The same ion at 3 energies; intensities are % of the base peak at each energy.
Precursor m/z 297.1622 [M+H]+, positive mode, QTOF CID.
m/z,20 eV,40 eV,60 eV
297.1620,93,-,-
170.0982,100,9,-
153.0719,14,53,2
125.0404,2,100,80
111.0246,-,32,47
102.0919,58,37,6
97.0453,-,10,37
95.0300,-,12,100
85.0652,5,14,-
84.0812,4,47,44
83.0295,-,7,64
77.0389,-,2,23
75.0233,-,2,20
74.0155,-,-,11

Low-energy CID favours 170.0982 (C9H13FNO+), whereas high-energy CID favours 95.0300 (C6H4F+).
Q: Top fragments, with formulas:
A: 170.0982 C9H13FNO+, 153.0719 C9H10FO+, 125.0404 C7H6FO+, 111.0246 C6H4FO+, 102.0919 C5H12NO+, 97.0453 C6H6F+, 95.0300 C6H4F+, 85.0652 C5H9O+
Q: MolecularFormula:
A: C15H21FN2O3
Q: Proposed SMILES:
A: CC(COc1ccc(F)cc1)NC(=O)NC1CCOC1C
